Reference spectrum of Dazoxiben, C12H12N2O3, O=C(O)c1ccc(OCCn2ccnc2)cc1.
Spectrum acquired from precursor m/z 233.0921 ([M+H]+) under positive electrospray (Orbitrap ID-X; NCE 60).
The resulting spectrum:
mass = 65.0385 | rel_int = 108 | id = C5H5+
mass = 68.0368 | rel_int = 1000 | id = C3H4N2+
mass = 69.0446 | rel_int = 142 | id = C3H5N2+
mass = 81.0699 | rel_int = 41 | id = C6H9+
mass = 91.0543 | rel_int = 78 | id = C7H7+
mass = 95.0494 | rel_int = 60 | id = C6H7O+
mass = 95.0604 | rel_int = 125 | id = C5H7N2+
mass = 96.0683 | rel_int = 94 | id = C5H8N2+
